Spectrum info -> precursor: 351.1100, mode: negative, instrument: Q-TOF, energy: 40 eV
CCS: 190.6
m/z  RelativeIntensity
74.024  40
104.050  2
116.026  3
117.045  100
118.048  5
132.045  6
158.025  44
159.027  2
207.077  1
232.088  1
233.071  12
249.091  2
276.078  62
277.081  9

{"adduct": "[M-H]-", "neutral_mass": "352.1172", "precursor_ion": "C18H15N4O4-", "fragments": "276.078 C16H10N3O2-, 158.025 C9H4NO2-, 117.045 C7H5N2-", "neutral_losses": "C2H5NO2 (glycine) to 276.078", "diagnostic_ions": "74.024 = glycinate", "formula": "C18H16N4O4", "rdbe": "13", "groups": "carboxylic acid, amide, benzene ring, pyrazole", "smiles": "N(CC(=O)O)C(=O)Cc1ccc(NC(=O)c2n[nH]c3ccccc23)cc1", "name": "2-{2-[4-(1H-indazole-3-amido)phenyl]acetamido}acetic acid"}
